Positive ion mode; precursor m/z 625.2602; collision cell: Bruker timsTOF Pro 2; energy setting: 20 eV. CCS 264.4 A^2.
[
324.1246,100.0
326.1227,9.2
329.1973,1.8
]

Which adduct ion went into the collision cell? [2M+Na]+
Formula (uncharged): C14H23NO4S
